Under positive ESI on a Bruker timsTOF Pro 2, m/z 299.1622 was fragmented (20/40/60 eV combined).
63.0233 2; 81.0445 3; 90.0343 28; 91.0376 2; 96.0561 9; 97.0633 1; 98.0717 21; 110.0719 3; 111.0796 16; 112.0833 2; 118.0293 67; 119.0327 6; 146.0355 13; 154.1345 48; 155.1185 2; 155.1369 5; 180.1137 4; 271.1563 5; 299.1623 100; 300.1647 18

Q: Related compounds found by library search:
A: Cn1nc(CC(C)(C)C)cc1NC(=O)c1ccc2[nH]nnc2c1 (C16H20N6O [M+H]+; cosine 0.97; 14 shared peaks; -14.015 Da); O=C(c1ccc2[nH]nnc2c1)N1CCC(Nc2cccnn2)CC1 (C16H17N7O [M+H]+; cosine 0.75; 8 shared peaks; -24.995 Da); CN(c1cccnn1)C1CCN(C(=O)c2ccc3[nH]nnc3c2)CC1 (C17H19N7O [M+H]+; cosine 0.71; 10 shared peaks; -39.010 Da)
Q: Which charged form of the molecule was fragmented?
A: [M+H]+
Q: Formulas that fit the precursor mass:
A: C12H19FN6O2 (-1.4 ppm), C15H18N6O (+2.4 ppm), C12H24F2N2O2S (+7.6 ppm); 30 CHNOPSFCl formulas within 10 ppm
Q: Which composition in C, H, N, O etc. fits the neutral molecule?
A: C15H18N6O
Q: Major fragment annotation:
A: 180.1137 C9H14N3O+; 154.1345 C8H16N3+; 146.0355 C7H4N3O+; 98.0717 C4H8N3+; 96.0561 C4H6N3+
Q: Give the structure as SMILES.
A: CC(C)Cc1cc(NC(=O)c2ccc3[nH]nnc3c2)n(C)n1
